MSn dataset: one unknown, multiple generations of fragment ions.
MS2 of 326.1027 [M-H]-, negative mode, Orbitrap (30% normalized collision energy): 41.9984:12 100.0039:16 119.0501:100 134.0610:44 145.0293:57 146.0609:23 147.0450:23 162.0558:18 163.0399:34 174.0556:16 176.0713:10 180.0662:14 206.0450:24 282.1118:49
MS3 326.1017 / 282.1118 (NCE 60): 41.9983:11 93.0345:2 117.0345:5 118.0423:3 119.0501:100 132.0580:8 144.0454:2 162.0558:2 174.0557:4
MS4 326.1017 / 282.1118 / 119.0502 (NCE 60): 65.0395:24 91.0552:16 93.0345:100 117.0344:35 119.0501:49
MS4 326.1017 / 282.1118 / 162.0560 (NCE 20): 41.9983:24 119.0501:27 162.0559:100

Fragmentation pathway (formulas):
C18H16NO5-, minus CO2 gives C17H16NO3-, minus C9H9NO2 gives C8H7O-
C18H16NO5-, minus CO2 gives C17H16NO3-, minus C8H8O gives C9H8NO2-
Formula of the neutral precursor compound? C18H17NO5
Is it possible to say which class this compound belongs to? Amino acids, peptides, and analogues
2D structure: c1cc(C=CC(=O)NC(Cc2ccc(O)cc2)C(=O)O)ccc1O
Proper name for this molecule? (2S)-3-(4-hydroxyphenyl)-2-[3-(4-hydroxyphenyl)prop-2-enamido]propanoic acid
Producer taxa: Theobroma cacao, Allium atroviolaceum
